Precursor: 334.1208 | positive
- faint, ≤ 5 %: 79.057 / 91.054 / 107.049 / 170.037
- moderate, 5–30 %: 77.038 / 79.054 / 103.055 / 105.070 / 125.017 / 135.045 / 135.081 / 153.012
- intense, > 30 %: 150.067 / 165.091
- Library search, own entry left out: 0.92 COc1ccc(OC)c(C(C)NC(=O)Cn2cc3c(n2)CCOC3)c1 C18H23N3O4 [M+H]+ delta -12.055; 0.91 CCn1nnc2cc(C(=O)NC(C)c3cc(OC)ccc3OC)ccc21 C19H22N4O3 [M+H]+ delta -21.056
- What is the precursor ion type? [M+H]+
- Possible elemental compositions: C8H18ClF2N7O3 (+2.3 ppm), C16H19N3O3S (-3.6 ppm), C16H16F5NO (-5.0 ppm), C9H25ClN5O2PS (-6.0 ppm); 69 CHNOPSFCl formulas within 10 ppm
- Neutral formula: C16H19N3O3S
- Precursor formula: C16H20N3O3S+
- Can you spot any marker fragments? 91.054 = benzyl/tropylium, 77.038 = phenyl
- Compound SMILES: COc1ccc(OC)c(C(C)NC(=O)CSc2ncccn2)c1
- Instrument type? Bruker timsTOF Pro 2
- Energy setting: stepped 20/40/60 eV
- CCS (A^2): 181.3
